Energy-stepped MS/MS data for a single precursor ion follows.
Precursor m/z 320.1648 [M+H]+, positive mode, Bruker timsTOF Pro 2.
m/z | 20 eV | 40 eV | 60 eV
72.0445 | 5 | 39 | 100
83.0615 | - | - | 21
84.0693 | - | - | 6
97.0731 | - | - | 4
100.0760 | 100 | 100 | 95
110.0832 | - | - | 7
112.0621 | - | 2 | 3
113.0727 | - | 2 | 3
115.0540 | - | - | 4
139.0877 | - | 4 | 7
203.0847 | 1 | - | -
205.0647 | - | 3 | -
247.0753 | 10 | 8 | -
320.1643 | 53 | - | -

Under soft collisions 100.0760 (C5H10NO+) leads; under hard collisions 72.0445 (C3H6NO+) leads.
FRAGMENTS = 247.0753 C9H15N2O4S+, 100.0760 C5H10NO+, 83.0615 C4H7N2+, 72.0445 C3H6NO+
FORMULA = C13H25N3O4S
SMILES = CCN(CC)C(=O)NC1CS(=O)(=O)CC1N1CCOCC1
NAME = 3,3-diethyl-1-[4-(morpholin-4-yl)-1,1-dioxo-1lambda6-thiolan-3-yl]urea
